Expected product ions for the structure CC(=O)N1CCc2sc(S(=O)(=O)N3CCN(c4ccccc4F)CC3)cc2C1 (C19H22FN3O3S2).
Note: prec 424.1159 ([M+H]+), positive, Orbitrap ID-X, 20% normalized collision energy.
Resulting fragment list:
moz: [74.0963,138.0714,177.0824,178.0902,179.0980,180.0478,180.1058,243.0600,382.1055,424.1158]
y: [11,9,5,2,88,3,53,29,4,100]
label: ["C4H12N+","C8H9FN+","C10H10FN2+",null,"C10H12FN2+","C9H10NOS+",null,"C10H12FN2O2S+","C17H21FN3O2S2+","C19H23FN3O3S2+"]
